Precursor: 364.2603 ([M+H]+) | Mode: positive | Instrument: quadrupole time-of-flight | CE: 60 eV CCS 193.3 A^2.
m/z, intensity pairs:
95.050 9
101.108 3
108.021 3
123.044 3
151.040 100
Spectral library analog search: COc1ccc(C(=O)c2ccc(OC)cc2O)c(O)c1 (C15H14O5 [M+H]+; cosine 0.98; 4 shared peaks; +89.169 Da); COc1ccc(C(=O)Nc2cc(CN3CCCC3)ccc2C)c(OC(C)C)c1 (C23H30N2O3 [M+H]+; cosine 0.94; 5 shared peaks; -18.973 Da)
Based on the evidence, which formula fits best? C20H33N3O3
Which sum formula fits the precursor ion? C20H34N3O3+
What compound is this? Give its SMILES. COc1ccc(C(=O)NCC(C)(C)N2CCN(C)CC2)c(OC(C)C)c1
